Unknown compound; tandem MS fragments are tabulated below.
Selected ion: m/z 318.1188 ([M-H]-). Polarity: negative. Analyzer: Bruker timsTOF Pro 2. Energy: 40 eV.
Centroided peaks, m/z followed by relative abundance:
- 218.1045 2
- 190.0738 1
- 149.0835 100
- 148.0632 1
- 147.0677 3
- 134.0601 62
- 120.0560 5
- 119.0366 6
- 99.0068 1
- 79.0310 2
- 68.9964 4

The [M-H]- assignment implies a neutral mass of 318.1188 + 1.0073 = 319.1261 Da.
41 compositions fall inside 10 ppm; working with C12H16F3N5O2 (+1.5 ppm; RDBE 6).
Fragment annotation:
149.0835 C7H9N4-, loss of C5H6F3NO2
120.0560 C6H6N3-, loss of C6H9F3N2O2
119.0366 C5H3N4-, loss of C7H12F3NO2
68.9964 CF3-, loss of C11H15N5O2
Bond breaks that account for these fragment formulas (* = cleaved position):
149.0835 *c1n[nH]c2c1c(CC)nn2C
119.0366 *c1n[nH]c2c1c(*)nn2C
68.9964 *C(F)(F)F
The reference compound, CCc1nn(C)c2[nH]nc(NC(=O)CCOCC(F)(F)F)c12, has the formula C12H16F3N5O2.
